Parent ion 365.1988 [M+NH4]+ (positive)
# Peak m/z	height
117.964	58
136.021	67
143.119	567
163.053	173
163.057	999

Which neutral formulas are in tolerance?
C18H22FN3O3 (+1.3 ppm), C13H22F5N3O2 (+5.1 ppm), C13H28F3N3S2 (-7.8 ppm); 51 CHNOPSFCl formulas within 10 ppm
Give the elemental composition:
C18H22FN3O3
Annotate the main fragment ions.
163.057 C10H8FO+; 143.119 C7H15N2O+
Please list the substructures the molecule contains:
lactam; urea; benzene ring; furan; aryl fluoride
Structure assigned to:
4-ethyl-N-[1-(7-fluoro-1-benzofuran-2-yl)ethyl]-3-oxo-1,4-diazepane-1-carboxamide
Structure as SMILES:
CCN1CCCN(C(=O)NC(C)c2cc3cccc(F)c3o2)CC1=O
Instrument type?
Bruker timsTOF Pro 2
CE:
20 eV
CCS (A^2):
261.7
